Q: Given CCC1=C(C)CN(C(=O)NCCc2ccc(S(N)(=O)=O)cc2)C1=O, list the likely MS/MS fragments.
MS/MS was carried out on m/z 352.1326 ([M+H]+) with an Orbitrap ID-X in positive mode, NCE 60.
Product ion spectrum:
strong (>30%): 81.0696 [C6H9+] 126.0911 [C7H12NO+]
medium (5-30%): 55.0539 [C4H7+] 79.0539 [C6H7+] 83.0852 [C6H11+] 91.0539 [C7H7+] 95.0489 [C6H7O+] 97.0519 [C5H7NO+] 98.0598 [C5H8NO+] 98.0961 [C6H12N+] 103.0539 [C8H7+] 108.0805 [C7H10N+] 109.0645 [C7H9O+] 121.0646 131.0603 [C8H7N2+] 152.0706 [C8H10NO2+] 170.0813
weak (<5%): 70.0648 [C4H8N+] 118.0649 [C8H8N+] 124.0755 [C7H10NO+]
